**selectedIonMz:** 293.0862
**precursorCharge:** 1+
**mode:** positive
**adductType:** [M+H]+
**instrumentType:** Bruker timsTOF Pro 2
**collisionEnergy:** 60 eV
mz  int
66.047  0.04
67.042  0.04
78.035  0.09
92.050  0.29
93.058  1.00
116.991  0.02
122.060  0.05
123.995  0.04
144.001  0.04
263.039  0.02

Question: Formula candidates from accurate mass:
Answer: C17H18Cl2 (+1.3 ppm), C15H14ClFN2O (+3.6 ppm), C10H19F3O2S2 (+3.7 ppm), C18H13ClN2 (+7.5 ppm), C10H14ClF5N2 (+8.1 ppm); 44 CHNOPSFCl formulas within 10 ppm
Question: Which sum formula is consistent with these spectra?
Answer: C15H14ClFN2O
Question: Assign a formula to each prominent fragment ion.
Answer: 144.001 C6H4ClFN+, 123.995 C6H3ClN+, 122.060 C7H8NO+
Question: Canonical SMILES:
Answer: CCN(C(=O)c1ccc(C)nc1)c1ccc(Cl)cc1F
